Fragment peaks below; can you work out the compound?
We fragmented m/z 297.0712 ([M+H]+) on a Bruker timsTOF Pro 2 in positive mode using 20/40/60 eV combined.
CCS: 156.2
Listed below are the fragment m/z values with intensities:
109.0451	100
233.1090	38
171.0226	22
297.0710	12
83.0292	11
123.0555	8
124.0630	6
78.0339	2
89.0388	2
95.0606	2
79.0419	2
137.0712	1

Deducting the [M+H]+ adduct from the precursor gives 297.0712 - 1.0073 = 296.0639 Da.
Elemental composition C13H13FN2O3S (+2.8 ppm, RDBE 8), picked from 60 formulas within 10 ppm.
Diagnostic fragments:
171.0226 C6H7N2O2S+, loss of C7H7FO
124.0630 C6H8N2O+, loss of C7H6FO2S
123.0555 C6H7N2O+, loss of C7H7FO2S
109.0451 C7H6F+, loss of C6H8N2O3S; fluorobenzyl
Proposed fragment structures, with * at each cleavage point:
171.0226 *CS(=O)(=O)Nc1ncccc1*
124.0630 *Nc1ncccc1OC
123.0555 *Nc1ncccc1OC
109.0451 *Cc1cccc(F)c1
Note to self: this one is O=S(=O)(Cc1cccc(F)c1)Nc1ncccc1OC, C13H13FN2O3S.
